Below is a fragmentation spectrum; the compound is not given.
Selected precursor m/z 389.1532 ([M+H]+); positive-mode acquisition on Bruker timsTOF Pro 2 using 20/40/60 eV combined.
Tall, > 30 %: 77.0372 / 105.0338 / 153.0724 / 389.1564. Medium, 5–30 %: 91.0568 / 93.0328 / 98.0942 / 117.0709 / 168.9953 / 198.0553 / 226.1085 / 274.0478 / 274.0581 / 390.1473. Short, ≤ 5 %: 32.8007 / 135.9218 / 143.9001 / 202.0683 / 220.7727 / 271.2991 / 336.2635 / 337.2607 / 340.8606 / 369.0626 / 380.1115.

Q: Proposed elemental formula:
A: C20H24N2O4S
Q: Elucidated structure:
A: c1cc(C(=O)N2CC(C)OC(C)C2)cc(S(=O)(=O)NCc2ccccc2)c1
Q: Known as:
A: N-benzyl-3-(2,6-dimethylmorpholine-4-carbonyl)benzene-1-sulfonamide
